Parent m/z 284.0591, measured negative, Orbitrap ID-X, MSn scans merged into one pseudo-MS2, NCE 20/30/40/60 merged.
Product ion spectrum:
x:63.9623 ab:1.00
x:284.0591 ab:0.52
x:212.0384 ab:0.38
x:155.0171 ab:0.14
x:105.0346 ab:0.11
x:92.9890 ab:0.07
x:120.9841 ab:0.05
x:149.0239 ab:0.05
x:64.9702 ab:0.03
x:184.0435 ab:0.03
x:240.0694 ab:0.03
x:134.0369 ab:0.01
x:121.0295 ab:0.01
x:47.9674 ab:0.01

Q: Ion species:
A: [M-H]-
Q: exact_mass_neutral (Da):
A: 285.0671
Q: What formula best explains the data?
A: C12H15NO5S
Q: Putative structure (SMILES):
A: O=C(O)c1cccc(CS(=O)(=O)N2CCC(O)C2)c1
